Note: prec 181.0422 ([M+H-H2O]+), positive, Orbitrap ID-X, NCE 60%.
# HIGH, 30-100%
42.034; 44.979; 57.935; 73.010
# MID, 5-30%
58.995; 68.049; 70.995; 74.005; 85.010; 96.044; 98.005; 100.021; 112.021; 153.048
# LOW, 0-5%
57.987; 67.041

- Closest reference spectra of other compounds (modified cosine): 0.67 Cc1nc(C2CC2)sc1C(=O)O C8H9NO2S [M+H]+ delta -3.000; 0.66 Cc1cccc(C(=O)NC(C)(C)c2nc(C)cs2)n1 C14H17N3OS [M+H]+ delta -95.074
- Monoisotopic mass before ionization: 198.0463
- What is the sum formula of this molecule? C8H10N2O2S
- Write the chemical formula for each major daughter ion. 153.048 C7H9N2S+; 100.021 C4H6NS+; 42.034 C2H4N+
- List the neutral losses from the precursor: CO (carbon monoxide) to 153.048
- Substructures: carboxylic acid
- Which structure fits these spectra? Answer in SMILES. Cc1nsc(NC2CC2)c1C(=O)O
